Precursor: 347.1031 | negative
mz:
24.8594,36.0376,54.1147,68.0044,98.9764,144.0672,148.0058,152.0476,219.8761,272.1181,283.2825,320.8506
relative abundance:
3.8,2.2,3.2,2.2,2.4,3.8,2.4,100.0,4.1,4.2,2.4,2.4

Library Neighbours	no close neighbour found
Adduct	[M-H]-
Neutral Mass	348.1102
Candidate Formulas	C15H17ClN6O2 (+0.6 ppm), C14H25N2O2PS2 (+2.5 ppm), C10H25N2O7PS (-4.7 ppm), C9H24N4O6S2 (-9.6 ppm), C10H15ClF2N10 (-9.8 ppm); 99 CHNOPSFCl formulas within 10 ppm
Formula	C15H17ClN6O2
Smiles	c1nnnn1CC(=O)NC(C)C(=O)N1CCc2c(Cl)cccc2C1
Instrument	Bruker timsTOF Pro 2
Collision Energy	60 eV
Ccs	185.5
